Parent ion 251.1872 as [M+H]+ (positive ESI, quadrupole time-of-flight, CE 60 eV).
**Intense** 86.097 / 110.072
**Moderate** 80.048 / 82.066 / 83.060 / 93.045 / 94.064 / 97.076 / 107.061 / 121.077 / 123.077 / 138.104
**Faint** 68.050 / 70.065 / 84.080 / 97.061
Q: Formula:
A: C13H22N4O
Q: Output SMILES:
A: CC(C)N(C)CC(=O)Nc1c2c(nn1C)CCC2
